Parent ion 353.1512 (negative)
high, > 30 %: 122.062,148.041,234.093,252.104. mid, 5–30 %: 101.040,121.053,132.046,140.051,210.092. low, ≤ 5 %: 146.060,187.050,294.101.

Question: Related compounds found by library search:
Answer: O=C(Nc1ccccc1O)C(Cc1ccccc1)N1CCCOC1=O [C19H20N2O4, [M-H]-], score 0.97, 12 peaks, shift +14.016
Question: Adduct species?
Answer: [M-H]-
Question: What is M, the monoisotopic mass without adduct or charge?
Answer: 354.1580
Question: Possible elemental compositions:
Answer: C20H22N2O4 (+1.5 ppm), C16H29F2O2PS (-2.6 ppm), C15H22F4N2O3 (+5.1 ppm), C10H21ClF2N10 (-6.3 ppm), C18H21F3N2O2 (+8.4 ppm); 66 CHNOPSFCl formulas within 10 ppm
Question: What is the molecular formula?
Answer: C20H22N2O4
Question: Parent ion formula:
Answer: C20H21N2O4-
Question: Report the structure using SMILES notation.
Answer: Cc1ccc(O)c(NC(=O)C(Cc2ccccc2)N2CCCOC2=O)c1
Question: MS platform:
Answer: Bruker timsTOF Pro 2
Question: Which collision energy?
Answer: 40 eV
Question: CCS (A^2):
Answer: 186.3
